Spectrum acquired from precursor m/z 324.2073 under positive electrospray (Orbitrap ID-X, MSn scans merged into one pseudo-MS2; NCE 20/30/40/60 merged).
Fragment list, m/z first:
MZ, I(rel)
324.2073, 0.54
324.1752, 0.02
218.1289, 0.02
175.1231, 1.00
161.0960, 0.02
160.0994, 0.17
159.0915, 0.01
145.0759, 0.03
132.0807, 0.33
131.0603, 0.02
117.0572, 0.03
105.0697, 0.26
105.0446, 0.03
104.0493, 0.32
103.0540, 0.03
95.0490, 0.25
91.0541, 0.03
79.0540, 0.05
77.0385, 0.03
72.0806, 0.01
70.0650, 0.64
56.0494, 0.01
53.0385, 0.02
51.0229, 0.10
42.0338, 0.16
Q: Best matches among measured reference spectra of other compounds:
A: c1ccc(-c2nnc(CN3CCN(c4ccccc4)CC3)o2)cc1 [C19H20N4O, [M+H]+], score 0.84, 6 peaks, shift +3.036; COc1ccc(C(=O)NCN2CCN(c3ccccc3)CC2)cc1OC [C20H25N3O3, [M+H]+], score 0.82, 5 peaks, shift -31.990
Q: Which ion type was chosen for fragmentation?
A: [M+H]+
Q: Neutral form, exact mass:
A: 323.1998
Q: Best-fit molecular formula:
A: C20H25N3O
Q: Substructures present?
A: amide; tertiary amine; aniline nitrogen; benzene ring; piperazine
Q: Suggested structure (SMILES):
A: Cc1ccc(CNC(=O)CN2CCN(c3ccccc3)CC2)cc1
